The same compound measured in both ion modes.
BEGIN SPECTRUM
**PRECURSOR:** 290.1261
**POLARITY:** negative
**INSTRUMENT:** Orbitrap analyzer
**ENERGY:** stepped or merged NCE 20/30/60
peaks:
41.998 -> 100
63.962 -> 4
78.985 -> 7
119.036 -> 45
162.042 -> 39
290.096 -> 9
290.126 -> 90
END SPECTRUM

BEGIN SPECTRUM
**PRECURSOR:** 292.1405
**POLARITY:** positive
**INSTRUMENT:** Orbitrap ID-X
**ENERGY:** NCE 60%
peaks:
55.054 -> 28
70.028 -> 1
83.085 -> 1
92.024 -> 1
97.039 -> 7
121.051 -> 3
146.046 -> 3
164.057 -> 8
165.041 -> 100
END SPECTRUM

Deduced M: 291.1334 from 290.1261 as [M-H]-, 291.1332 from 292.1405 as [M+H]+.
{"formula": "C13H17N5O3", "fragments": "from the [M-H]- precursor, 162.042 C6H4N5O-, 119.036 C5H3N4-, 41.998 CNO-", "smiles": "CCC(CC)(CNC(=O)c1nc2ncccn2n1)C(=O)O"}
